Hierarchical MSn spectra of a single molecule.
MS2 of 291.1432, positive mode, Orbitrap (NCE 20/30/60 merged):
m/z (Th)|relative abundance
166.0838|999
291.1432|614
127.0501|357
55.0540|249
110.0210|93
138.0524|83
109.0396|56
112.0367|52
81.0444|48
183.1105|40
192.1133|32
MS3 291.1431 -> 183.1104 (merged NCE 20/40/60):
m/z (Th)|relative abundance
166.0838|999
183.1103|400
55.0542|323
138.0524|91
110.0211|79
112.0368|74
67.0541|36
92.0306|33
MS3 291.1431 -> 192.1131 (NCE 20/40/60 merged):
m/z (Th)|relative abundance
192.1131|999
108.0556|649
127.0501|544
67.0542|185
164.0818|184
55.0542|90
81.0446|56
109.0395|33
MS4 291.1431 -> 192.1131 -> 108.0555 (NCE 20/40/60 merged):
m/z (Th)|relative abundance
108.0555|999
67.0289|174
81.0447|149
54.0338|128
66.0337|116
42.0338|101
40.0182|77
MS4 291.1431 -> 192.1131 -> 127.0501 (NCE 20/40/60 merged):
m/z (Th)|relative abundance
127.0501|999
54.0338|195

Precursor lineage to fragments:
C12H18F3N4O+ -(C5H4N2O)-> C7H14F3N2+
C12H18F3N4O+ -(C2H4F3N)-> C10H14N3O+ -(C5H8O)-> C5H6N3+
Q: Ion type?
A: [M+H]+
Q: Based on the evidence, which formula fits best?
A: C12H17F3N4O
Q: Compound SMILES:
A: Cc1ncc(C(=O)NC2CCN(CC(F)(F)F)CC2)[nH]1
Q: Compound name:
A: 2-methyl-N-[1-(2,2,2-trifluoroethyl)piperidin-4-yl]-1H-imidazole-4-carboxamide
